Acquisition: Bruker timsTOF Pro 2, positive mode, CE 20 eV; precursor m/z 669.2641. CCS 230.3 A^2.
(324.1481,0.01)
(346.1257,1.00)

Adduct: [2M+Na]+
Formula: C16H21NO6
Fragments: 346.1257 C16H21NNaO6+
Rdbe: 7
